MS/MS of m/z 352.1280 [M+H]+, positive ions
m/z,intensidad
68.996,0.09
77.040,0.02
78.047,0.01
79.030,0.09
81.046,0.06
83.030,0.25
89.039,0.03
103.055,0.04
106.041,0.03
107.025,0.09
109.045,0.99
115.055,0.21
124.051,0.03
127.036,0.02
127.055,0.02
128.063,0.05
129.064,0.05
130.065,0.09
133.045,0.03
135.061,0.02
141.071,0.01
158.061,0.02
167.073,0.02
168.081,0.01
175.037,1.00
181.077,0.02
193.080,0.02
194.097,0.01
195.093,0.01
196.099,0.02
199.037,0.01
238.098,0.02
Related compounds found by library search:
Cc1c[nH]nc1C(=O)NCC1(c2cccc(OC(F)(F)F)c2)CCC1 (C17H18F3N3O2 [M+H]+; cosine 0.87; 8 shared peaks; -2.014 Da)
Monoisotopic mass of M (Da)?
351.1195
State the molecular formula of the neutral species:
C17H16F3N3O2
Main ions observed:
175.037 C8H6F3O+; 115.055 C9H7+; 68.996 CF3+
Tentative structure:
O=C(NCC1(c2cccc(OC(F)(F)F)c2)CCC1)c1cccnn1
MS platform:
Bruker timsTOF Pro 2
CE:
60 eV
CCS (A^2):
175.2
